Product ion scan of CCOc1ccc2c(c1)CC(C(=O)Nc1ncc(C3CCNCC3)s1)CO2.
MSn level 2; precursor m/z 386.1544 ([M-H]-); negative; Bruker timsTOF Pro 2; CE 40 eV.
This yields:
	97.994 [12]
	134.037 [12]
	145.029 [2]
	148.052 [5]
	155.064 [2]
	161.025 [10]
	162.032 [100]
	163.076 [3]
	175.040 [2]
	182.076 [25]
	191.071 [42]
	313.127 [3]
